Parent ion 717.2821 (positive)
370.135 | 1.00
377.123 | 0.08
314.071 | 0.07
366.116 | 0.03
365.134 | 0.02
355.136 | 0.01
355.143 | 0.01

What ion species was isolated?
[2M+Na]+
Neutral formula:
C15H20F3N3O3
MS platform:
Bruker timsTOF Pro 2
Energy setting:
40 eV
CCS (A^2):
251.9
